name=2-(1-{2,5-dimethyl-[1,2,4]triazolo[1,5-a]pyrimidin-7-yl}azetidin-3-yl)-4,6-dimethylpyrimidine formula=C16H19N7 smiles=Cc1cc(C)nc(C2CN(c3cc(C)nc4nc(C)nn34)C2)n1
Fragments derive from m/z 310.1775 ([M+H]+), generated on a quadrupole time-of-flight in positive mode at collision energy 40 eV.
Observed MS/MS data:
108.0566 : 2.2 / 132.0686 : 2.8 C8H8N2+ / 135.0673 : 2.2 C6H7N4+ / 135.0924 : 9.3 C8H11N2+ / 147.0922 : 13.0 C9H11N2+ / 176.0938 : 100.0 C8H10N5+ / 310.1780 : 4.9 C16H20N7+
